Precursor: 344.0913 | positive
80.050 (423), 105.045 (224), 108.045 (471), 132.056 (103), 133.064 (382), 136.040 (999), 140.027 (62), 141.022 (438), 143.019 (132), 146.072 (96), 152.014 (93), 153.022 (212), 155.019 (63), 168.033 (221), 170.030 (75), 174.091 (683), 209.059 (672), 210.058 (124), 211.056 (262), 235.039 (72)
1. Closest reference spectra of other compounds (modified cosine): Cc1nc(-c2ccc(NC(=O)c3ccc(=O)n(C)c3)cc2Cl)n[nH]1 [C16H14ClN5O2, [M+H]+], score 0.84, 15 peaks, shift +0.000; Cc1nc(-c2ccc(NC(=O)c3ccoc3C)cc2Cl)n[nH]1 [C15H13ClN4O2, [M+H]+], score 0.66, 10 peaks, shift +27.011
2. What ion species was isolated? [M+H]+
3. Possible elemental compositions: C16H14ClN5O2 (+1.2 ppm), C11H19FNO8P (+2.3 ppm), C10H15F6NO5 (-4.1 ppm), C8H17F4N3O5S (+4.4 ppm); 86 CHNOPSFCl formulas within 10 ppm
4. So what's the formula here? C16H14ClN5O2
5. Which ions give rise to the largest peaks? 136.040 C7H6NO2+, 108.045 C6H6NO+, 80.050 C5H6N+
6. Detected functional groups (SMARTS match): amide, benzene ring, pyridine, aryl chloride
7. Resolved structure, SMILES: Cc1ccc(C(=O)Nc2ccc(-c3n[nH]c(C)n3)c(Cl)c2)c(=O)[nH]1
8. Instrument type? Bruker timsTOF Pro 2
9. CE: 60 eV
10. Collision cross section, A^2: 182.8
